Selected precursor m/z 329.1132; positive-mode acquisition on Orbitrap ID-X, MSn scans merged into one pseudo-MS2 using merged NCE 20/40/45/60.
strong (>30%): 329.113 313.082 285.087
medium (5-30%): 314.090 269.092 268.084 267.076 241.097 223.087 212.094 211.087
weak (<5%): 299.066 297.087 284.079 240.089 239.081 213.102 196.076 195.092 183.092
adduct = [M+H]+
formula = C17H16N2O5
fragments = 314.090 C16H14N2O5+, 313.082 C16H13N2O5+, 285.087 C15H13N2O4+, 269.092 C15H13N2O3+, 268.084 C15H12N2O3+, 267.076 C15H11N2O3+, 241.097 C14H13N2O2+, 223.087 C14H11N2O+
class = Organoheterocyclic compounds > Diazanaphthalenes > Naphthyridines
name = 8,9-dimethoxy-2,4-dimethyl-5-oxo-5,6-dihydrobenzo[c][2,7]naphthyridine-1-carboxylic acid
smiles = COc1cc2nc(O)c3c(C)nc(C)c(C(=O)O)c3c2cc1OC
